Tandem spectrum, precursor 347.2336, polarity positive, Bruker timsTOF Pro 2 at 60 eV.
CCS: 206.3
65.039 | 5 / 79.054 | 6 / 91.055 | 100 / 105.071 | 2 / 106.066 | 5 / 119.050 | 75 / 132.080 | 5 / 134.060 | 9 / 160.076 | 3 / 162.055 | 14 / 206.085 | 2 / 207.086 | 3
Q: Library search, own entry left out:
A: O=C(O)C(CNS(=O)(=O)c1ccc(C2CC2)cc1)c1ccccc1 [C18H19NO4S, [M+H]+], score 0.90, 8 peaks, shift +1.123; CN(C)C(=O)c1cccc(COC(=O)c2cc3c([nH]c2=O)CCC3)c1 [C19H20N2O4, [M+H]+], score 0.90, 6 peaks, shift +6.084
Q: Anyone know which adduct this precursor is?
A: [M+H]+
Q: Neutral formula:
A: C20H30N2O3
Q: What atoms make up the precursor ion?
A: C20H31N2O3+
Q: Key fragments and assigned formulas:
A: 162.055 C9H8NO2+, 119.050 C8H7O+, 91.055 C7H7+
Q: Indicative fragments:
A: 91.055 = benzyl/tropylium
Q: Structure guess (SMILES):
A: CC(OC1CCCCCC1)C(=O)NCc1cccc(C(=O)N(C)C)c1
